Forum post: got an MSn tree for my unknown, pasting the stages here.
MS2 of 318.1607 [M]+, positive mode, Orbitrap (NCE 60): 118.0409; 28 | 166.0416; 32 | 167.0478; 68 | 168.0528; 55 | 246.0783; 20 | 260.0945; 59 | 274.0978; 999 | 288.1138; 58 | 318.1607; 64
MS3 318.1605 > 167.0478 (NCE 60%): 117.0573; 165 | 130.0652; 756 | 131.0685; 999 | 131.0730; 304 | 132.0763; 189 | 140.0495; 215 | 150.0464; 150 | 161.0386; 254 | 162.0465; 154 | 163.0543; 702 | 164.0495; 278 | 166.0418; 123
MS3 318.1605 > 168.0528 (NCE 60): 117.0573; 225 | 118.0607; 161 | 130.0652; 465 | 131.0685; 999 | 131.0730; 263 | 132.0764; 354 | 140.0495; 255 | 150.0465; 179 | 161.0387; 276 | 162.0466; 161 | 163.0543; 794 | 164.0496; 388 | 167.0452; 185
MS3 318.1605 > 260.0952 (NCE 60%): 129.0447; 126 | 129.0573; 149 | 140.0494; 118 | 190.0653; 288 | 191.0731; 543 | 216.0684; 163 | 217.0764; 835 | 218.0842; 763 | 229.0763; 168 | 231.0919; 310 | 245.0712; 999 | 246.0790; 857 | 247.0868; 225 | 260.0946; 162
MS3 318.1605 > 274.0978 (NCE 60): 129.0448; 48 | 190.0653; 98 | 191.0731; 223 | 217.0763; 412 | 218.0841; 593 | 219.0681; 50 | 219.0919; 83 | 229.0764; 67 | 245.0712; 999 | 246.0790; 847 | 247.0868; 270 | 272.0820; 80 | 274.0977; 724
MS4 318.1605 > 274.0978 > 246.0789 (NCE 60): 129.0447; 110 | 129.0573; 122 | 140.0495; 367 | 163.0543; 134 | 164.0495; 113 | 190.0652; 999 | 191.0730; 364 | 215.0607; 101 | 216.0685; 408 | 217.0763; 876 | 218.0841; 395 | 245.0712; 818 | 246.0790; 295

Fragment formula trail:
C20H20N3O+ -(C3H8N)-> C17H12N2O+
C20H20N3O+ -(C3H8)-> C17H12N3O+ -(CH2N)-> C16H10N2O+
formula	C20H20N3O+
class	Benzoxazines / Phenoxazines
smiles	n1c2ccc(=[N+](CC)CC)cc-2oc2cc(N)c3ccccc3c12
name	nile blue(1+)
